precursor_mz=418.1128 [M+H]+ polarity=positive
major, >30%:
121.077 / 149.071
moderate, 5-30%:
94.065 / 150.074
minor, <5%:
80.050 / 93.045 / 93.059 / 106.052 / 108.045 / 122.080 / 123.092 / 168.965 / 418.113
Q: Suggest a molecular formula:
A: C20H24BrN3O2
Q: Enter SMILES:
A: Cn1cc(C(=O)NCC2(c3ccc(Br)cc3)CCOCC2)c(C2CC2)n1
Q: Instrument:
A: Bruker timsTOF Pro 2
Q: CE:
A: 40 eV
Q: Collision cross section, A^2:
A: 192.9
